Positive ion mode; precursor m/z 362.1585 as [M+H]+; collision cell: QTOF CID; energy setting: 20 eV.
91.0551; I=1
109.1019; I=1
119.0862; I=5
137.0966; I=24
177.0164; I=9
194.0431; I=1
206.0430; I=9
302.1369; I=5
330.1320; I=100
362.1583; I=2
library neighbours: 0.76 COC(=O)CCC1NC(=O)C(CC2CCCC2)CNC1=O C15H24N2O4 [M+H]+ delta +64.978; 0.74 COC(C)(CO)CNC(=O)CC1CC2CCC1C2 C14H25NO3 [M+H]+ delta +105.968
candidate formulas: C12H20FN7O5 (+0.6 ppm), C15H27F4NS2 (-2.4 ppm), C17H22F3NO4 (+3.1 ppm), C12H29ClN3O5P (-5.8 ppm), C15H22F3N5S (-9.9 ppm); 71 CHNOPSFCl formulas within 10 ppm
formula: C17H22F3NO4
precursor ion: C17H23F3NO4+
neutral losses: CH4O (methanol) to 330.1320
smiles: N(CC(CC1CCCC1)C(=O)OC)C(=O)c1c(C(F)(F)F)coc1C
